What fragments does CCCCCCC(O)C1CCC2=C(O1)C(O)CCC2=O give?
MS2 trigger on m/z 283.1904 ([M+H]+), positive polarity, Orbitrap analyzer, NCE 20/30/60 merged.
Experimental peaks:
153.0912	999
135.0806	608
85.1011	343
265.1802	300
113.0961	285
247.1698	284
283.1911	238
79.0540	191
43.0542	181
55.0177	141
137.0598	133
57.0698	131
